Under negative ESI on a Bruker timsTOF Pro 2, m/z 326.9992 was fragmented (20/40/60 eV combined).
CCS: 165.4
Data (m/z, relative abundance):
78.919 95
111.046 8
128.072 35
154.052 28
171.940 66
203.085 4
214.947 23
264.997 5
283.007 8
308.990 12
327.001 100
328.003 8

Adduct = [M-H]-
Neutral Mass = 328.0059
Precursor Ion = C12H12BrN2O4-
Fragments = 308.990 C12H10BrN2O3-, 264.997 C11H10BrN2O-, 214.947 C6H4BrN2O2-, 171.940 C5H3BrNO-, 154.052 C7H8NO3-, 128.072 C6H10NO2-, 111.046 C6H7O2-, 78.919 Br-
Neutral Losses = H2O (water) to 308.990
Diagnostic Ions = 78.919 = bromide
Formula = C12H13BrN2O4
Rdbe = 7
Groups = carboxylic acid; amide; pyridine; aryl bromide
Smiles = O=C(NC1(C(=O)O)CCCC1)c1c[nH]c(=O)c(Br)c1
